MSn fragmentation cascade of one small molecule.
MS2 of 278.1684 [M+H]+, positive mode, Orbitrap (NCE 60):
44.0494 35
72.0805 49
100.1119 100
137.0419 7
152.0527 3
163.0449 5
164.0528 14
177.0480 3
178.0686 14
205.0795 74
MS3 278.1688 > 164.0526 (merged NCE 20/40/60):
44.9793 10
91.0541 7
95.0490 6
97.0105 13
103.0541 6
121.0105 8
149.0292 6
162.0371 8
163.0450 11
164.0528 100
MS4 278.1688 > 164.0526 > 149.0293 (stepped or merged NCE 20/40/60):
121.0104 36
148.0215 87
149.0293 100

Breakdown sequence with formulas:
C15H24N3S+ -(C6H14N2)-> C9H10NS+ -(CH3)-> C8H7NS+
Formula: C15H23N3S
Smiles: CCN(CC)CCNc1nc2c(C)ccc(C)c2s1
